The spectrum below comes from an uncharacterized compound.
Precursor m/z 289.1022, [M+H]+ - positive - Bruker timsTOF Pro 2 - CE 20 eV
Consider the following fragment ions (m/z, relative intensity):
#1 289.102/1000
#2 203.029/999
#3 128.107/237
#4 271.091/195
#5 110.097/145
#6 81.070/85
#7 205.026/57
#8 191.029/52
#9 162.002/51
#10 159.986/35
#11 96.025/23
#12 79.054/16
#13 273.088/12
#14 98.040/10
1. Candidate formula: C12H17FN2O3S
2. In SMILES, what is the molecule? CN(CC1(O)CCCC1)S(=O)(=O)c1cncc(F)c1
